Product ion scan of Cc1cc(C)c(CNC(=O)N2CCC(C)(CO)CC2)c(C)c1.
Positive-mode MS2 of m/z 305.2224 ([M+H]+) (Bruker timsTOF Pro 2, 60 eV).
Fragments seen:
77.039  13
79.055  10
91.055  32
93.071  8
95.086  6
96.081  9
103.055  9
105.071  53
115.055  15
117.071  23
118.078  17
131.086  8
133.102  100
CCS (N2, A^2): 178.0
